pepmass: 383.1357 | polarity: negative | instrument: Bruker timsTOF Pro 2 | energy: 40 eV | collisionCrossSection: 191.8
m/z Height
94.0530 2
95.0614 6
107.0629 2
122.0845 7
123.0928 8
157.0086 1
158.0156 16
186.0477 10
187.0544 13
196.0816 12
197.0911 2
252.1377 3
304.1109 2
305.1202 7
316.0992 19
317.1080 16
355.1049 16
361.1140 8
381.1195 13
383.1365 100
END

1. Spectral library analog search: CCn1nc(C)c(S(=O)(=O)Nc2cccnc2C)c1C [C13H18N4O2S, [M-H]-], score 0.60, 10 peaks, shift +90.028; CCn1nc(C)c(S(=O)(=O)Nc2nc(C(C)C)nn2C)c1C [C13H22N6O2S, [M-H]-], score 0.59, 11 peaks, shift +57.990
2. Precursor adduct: [M-H]-
3. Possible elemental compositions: C17H22F2N4O2S (-0.5 ppm), C19H23ClF2N2O2 (+3.6 ppm), C21H30Cl2S (-4.0 ppm), C13H18F2N10S (+6.5 ppm), C15H24N6O2S2 (+7.2 ppm); 120 CHNOPSFCl formulas within 10 ppm
4. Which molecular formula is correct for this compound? C17H22F2N4O2S
5. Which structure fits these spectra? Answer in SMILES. CCn1nc(C)c(S(=O)(=O)Nc2ccc3c(c2)CN(CC(F)F)C3)c1C
